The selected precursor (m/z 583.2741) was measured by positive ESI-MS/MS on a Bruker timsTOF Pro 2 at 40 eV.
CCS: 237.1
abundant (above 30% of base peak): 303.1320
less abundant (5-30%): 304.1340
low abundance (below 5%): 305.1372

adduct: [2M+Na]+
formula: C14H20N2O4
fragments: 303.1320 C14H20N2NaO4+
